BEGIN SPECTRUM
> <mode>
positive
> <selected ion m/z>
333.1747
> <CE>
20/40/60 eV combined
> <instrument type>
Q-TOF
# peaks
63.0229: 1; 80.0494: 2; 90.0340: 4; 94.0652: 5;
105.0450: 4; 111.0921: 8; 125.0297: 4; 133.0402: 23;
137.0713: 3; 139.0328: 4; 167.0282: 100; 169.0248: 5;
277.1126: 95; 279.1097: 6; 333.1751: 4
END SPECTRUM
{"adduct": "[M+H]+", "neutral_losses": "C4H8 (butene) to 277.1126", "formula": "C17H24N4OS", "smiles": "CC(C)(C)Sc1cc(CNC(=O)N2CCC(C#N)CC2)ccn1"}
